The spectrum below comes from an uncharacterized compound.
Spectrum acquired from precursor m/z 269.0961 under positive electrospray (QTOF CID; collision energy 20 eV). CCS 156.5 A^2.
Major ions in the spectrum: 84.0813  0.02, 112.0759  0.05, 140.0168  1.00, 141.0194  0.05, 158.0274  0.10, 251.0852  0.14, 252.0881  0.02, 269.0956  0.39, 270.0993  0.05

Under [M+H]+, neutral M equals 269.0961 - 1.0073 = 268.0888 Da.
How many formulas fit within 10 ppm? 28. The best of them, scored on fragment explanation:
C10H10F2N6O +1.5 ppm, 22%
C9H17FN2O4S -1.8 ppm, 12%
C12H16N2O3S +2.5 ppm, 92%
C10H18FO5P +4.6 ppm, 13%
Fragments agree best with C12H16N2O3S, which has 6 rings plus double bonds and a +2.5 ppm error.
Fragment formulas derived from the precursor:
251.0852 C12H15N2O2S+, loss of water (H2O)
140.0168 C6H6NOS+, loss of C6H11NO2
112.0759 C6H10NO+, loss of C6H7NO2S
Fragment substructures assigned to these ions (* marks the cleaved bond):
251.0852 *C(=O)C1CCCN(C(=O)c2nc(C)sc2C)C1
140.0168 *C(=O)c1nc(C)sc1C
The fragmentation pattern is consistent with C1CCC(C(=O)O)CN1C(=O)c1nc(C)sc1C, formula C12H16N2O3S.
